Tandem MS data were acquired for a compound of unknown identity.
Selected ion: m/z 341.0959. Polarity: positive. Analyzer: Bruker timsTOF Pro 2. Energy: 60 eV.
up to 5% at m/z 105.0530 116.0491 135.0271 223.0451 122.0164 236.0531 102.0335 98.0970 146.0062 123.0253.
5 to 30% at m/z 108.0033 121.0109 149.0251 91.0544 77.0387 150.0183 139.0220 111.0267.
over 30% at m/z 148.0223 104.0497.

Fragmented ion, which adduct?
[M+H]+
Molecule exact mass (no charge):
340.0882
Give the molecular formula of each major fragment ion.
148.0223 C8H6NS+, 104.0497 C7H6N+, 91.0544 C7H7+
Which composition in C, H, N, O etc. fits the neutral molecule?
C18H16N2O3S
Determine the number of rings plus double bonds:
12
Substructure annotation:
ester, amide, benzene ring, thiazole
Output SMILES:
c1ccc2sc(COC(=O)CNC(=O)Cc3ccccc3)nc2c1
